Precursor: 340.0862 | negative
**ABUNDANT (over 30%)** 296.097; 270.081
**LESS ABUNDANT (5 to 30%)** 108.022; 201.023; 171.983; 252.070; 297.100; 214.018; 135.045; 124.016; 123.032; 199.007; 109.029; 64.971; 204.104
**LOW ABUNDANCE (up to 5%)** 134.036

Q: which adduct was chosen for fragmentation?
[M-H]-
Formula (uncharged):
C15H19NO6S
Identify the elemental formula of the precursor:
C15H18NO6S-
For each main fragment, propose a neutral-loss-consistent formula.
296.097 C14H18NO4S-; 270.081 C12H16NO4S-; 108.022 C6H4O2-
Proposed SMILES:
O=C(O)CC1CCCCN1S(=O)(=O)c1cccc2c1OCCO2
Instrument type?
Bruker timsTOF Pro 2
CE:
40 eV
CCS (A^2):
170.9
